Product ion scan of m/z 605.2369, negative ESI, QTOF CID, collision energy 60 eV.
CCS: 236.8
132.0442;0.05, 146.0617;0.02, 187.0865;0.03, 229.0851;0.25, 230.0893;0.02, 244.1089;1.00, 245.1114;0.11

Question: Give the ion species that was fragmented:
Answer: [2M-H]-
Question: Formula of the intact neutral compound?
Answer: C15H17N3O4
Question: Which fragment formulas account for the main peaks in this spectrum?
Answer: 244.1089 C13H14N3O2-; 132.0442 C8H6NO-
Question: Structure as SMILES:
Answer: CCc1cc(C(=O)N(C)c2ccc(OCC(=O)O)cc2)n[nH]1
